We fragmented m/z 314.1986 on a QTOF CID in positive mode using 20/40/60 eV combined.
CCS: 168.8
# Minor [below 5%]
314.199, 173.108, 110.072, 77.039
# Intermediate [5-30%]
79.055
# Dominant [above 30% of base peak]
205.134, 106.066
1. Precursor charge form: [M+H]+
2. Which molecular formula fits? C17H23N5O
3. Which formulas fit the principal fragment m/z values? 205.134 C12H17N2O+, 106.066 C7H8N+, 77.039 C6H5+
4. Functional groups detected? methoxy; tertiary amine; pyridine; pyrrolidine
5. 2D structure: O(C)C1CC(c2nnc3n2CCC3)N(Cc2cccnc2C)C1
6. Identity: 3-{[(2S,4R)-4-methoxy-2-{5H,6H,7H-pyrrolo[2,1-c][1,2,4]triazol-3-yl}pyrrolidin-1-yl]methyl}-2-methylpyridine
